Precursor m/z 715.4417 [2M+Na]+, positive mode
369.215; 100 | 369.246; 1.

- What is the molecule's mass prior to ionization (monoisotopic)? 346.2256
- Deduce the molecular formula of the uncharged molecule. C20H30N2O3
- Deduce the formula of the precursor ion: C40H60N4NaO6+
- Instrument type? Bruker timsTOF Pro 2
- CE: stepped 20/40/60 eV
- CCS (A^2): 267.5
